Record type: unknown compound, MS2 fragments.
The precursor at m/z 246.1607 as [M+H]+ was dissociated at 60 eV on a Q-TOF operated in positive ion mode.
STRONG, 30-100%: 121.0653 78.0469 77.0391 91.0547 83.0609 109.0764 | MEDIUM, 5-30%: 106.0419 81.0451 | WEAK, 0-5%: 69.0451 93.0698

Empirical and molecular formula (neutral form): C14H19N3O
Compound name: [(4-methoxyphenyl)methyl][1-(1-methyl-1H-imidazol-2-yl)ethyl]amine
Top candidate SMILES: COc1ccc(CNC(C)c2nccn2C)cc1
